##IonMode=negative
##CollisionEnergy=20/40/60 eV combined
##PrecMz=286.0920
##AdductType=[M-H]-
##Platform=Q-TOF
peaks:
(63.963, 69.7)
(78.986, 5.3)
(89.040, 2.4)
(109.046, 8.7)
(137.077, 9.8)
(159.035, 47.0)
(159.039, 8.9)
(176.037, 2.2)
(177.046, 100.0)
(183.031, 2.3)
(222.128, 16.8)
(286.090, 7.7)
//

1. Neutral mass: 287.0991
2. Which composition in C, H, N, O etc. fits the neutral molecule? C13H18FNO3S
3. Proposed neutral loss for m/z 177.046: C7H6F
4. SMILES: CCCNC(=O)C(C)S(=O)(=O)Cc1cccc(F)c1
